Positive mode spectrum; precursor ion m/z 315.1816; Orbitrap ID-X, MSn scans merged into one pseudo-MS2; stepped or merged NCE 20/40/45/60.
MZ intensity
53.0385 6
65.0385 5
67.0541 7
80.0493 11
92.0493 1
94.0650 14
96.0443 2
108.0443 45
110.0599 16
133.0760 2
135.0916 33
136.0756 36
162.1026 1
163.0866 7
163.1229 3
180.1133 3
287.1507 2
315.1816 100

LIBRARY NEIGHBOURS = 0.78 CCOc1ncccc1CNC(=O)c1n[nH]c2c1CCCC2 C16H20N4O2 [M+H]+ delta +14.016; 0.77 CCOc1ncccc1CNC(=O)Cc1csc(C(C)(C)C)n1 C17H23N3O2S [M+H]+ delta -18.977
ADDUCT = [M+H]+
NEUTRAL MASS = 314.1743
FORMULA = C17H22N4O2
FRAGMENTS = 136.0756 C8H10NO+, 135.0916 C8H11N2+, 108.0443 C6H6NO+
SMILES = C(=O)(NCc1cccnc1OCC)C1CCc2nc(C)[nH]c2C1
